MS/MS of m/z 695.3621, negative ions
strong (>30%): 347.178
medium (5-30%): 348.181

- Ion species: [2M-H]-
- State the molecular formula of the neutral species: C19H25FN2O3
- Peak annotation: 347.178 C19H24FN2O3-
- MS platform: Bruker timsTOF Pro 2
- Which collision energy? 40 eV
- Collision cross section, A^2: 255.4
